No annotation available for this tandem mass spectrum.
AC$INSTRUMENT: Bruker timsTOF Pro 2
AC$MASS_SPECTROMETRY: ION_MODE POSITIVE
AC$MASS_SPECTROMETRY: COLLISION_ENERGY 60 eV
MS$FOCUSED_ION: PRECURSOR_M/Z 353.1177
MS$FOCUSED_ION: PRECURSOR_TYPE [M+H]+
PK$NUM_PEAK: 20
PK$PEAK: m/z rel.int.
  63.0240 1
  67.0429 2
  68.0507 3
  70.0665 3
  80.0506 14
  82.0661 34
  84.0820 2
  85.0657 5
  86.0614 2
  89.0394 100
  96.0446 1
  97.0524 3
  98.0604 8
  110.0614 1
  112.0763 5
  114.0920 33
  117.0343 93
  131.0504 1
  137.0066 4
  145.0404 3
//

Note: [M+H]+ assumed; M = 353.1177 - 1.0073 = 352.1104 Da.
Formula: C16H20N2O5S, +3.2 ppm, RDBE 8 (one of 98 candidates at 10 ppm).
Key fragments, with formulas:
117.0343 C8H5O+, loss of C8H16N2O4S
114.0920 C6H12NO+, loss of C10H9NO4S
112.0763 C6H10NO+, loss of C10H11NO4S
98.0604 C5H8NO+, loss of C11H13NO4S
89.0394 C7H5+, loss of C9H16N2O5S
82.0661 C5H8N+, loss of C11H13NO5S
80.0506 C5H6N+, loss of C11H15NO5S
Final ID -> C1CCN(S(=O)(=O)c2cccc3ccoc23)C1(COC)C(=O)NC | C16H20N2O5S
